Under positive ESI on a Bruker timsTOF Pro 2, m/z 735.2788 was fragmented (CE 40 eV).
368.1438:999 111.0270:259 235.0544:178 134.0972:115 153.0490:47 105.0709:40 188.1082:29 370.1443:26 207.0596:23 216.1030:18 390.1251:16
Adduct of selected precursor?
[2M+H]+
Neutral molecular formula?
C20H21N3O2S
Structure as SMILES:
Cc1ccc(Cc2noc(C3CC(=O)N(CCc4ccccc4)C3)n2)s1
